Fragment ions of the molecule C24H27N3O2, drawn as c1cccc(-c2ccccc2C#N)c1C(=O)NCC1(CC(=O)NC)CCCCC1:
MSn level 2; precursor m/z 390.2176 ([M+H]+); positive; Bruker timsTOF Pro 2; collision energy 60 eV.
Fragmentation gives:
206.060(23)
178.066(100)
177.058(13)
167.155(4)
151.055(49)
95.086(2)
CCS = 191.8
